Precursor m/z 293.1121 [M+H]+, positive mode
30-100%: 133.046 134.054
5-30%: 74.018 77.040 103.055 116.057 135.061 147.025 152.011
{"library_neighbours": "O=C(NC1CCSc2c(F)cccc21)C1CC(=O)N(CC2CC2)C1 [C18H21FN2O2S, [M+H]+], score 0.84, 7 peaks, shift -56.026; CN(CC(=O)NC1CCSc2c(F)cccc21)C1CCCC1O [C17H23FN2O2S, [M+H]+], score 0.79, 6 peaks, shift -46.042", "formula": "C15H17FN2OS", "fragments": "147.025 C9H7S+; 135.061 C9H8F+; 134.054 C9H7F+; 133.046 C9H6F+; 74.018 C3H6S+", "rdbe": "8", "smiles": "Cc1noc(C)c1CNC1CCSc2c(F)cccc21", "name": "N-[(3,5-dimethyl-1,2-oxazol-4-yl)methyl]-8-fluoro-3,4-dihydro-2H-1-benzothiopyran-4-amine", "instrument": "Bruker timsTOF Pro 2", "collision_energy": "60 eV", "ccs": "164.9"}
